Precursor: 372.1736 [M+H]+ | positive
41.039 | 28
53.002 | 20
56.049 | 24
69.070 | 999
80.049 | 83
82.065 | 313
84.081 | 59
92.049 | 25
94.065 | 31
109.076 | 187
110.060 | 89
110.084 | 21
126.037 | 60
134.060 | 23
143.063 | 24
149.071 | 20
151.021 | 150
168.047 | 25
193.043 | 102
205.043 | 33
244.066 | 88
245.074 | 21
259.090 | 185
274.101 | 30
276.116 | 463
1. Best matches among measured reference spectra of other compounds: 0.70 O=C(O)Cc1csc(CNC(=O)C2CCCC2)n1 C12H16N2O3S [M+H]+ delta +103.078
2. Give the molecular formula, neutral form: C20H25N3O2S
3. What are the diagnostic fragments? 84.081 = tetrahydropyridinium (piperidine type)
4. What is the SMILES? COc1ccccc1-c1nnc(C2CCN(C(=O)C3CCCC3)CC2)s1
5. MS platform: Orbitrap ID-X
6. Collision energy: NCE 60
